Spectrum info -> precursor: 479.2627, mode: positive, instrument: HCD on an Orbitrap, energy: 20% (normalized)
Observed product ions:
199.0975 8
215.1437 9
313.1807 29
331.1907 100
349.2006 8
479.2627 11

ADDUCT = [M+H]+
NEUTRAL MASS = 478.2567
FORMULA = C26H38O8
PRECURSOR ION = C26H39O8+
FRAGMENTS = 331.1907 C20H27O4+, 313.1807 C20H25O3+, 215.1437 C15H19O+
GROUPS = ester; lactone; epoxide
SMILES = CC(=O)OC1C(OC(=O)C(C)C)C2(C)OC3(CCC2(C)C2CCCC4(CO4)C12C)COC(=O)C3
